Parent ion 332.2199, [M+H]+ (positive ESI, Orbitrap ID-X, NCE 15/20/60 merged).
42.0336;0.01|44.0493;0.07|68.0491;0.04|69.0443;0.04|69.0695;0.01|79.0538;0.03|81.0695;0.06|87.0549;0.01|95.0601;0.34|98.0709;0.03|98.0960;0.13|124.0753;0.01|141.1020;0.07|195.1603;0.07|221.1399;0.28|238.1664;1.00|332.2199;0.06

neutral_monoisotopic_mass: 331.2121. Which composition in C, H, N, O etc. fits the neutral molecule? C16H25N7O. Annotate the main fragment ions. 238.1664 C11H20N5O+, 221.1399 C11H17N4O+, 95.0601 C5H7N2+. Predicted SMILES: Cc1nc(C)n(CC2CCCN(C(=O)NC(C)c3cn[nH]c3)C2)n1.
